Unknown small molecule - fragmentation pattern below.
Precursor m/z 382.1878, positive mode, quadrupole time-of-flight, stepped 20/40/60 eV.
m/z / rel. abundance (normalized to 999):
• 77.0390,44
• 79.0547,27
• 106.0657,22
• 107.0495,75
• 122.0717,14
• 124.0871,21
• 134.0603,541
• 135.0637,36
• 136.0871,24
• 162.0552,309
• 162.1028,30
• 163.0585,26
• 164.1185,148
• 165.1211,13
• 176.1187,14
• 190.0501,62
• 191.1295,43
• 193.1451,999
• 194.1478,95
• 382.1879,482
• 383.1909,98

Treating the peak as [M+H]+ leaves a neutral of 382.1878 - 1.0073 = 381.1805 Da.
There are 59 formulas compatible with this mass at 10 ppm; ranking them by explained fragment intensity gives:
C17H24FN5O4 -1.9 ppm, 96%
C18H28N3O4P -3.2 ppm, 96%
C14H24N9O2P +3.8 ppm, 96%
C20H23N5O3 +1.1 ppm, 95%
Parsimony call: C20H23N5O3 (+1.1 ppm, RDBE 12) beats C17H24FN5O4, which covers the fragments equally but needs more heteroatom kinds.
Proposed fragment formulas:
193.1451 C10H17N4+, loss of C10H7NO3
190.0501 C10H8NO3+, loss of C10H16N4
164.1185 C9H14N3+, loss of C11H10N2O3
162.0552 C9H8NO2+, loss of C11H16N4O
134.0603 C8H8NO+, loss of C12H16N4O2
107.0495 C7H7O+, loss of C13H17N5O2
77.0390 C6H5+, loss of C14H19N5O3; phenyl
Taken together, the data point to O=C(CN1C(=O)COc2ccccc21)N1CCCC(c2n[nH]c(C3CC3)n2)C1 (C20H23N5O3).
